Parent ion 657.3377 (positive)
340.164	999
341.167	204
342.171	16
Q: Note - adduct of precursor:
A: [2M+Na]+
Q: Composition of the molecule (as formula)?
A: C17H23N3O3
Q: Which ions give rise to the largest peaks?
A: 340.164 C17H23N3NaO3+
Q: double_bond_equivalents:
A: 8
Q: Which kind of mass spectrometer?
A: Bruker timsTOF Pro 2
Q: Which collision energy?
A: 40 eV
Q: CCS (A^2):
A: 249.3
